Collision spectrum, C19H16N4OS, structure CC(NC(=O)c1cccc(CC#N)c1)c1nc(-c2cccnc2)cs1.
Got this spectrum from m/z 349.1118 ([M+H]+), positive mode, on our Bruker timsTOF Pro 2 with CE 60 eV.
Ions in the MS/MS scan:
INTENSE (above 30% of base peak): m/z 116.0502 [C8H6N+],136.0223,163.0330 [C8H7N2S+],189.0487 [C10H9N2S+],190.0438 [C9H8N3S+]
MODERATE (5-30%): m/z 89.0396 [C7H5+],104.0503 [C7H6N+],144.0466
CCS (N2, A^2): 179.9
